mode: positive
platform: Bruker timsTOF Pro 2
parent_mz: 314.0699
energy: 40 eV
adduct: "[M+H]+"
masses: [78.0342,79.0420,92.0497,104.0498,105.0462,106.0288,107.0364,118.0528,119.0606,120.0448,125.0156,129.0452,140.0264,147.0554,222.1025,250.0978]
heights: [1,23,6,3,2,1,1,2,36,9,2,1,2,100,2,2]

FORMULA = C16H12ClN3O2
PRECURSOR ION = C16H13ClN3O2+
FRAGMENTS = 147.0554 C8H7N2O+, 120.0448 C7H6NO+, 119.0606 C7H7N2+, 104.0498 C7H6N+, 92.0497 C6H6N+, 79.0420 C5H5N+
SMILES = c1(C(=O)Nc2cc(Cl)ccc2C)cc(-c2ccncc2)on1
